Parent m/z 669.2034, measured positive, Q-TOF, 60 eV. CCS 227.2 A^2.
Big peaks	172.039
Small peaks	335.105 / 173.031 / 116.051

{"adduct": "[2M+H]+", "neutral_mass": "334.0987", "formula": "C16H18N2O4S", "smiles": "CC1CCS(=O)(=O)CCN1C(=O)c1cccc2ccc(O)nc12"}
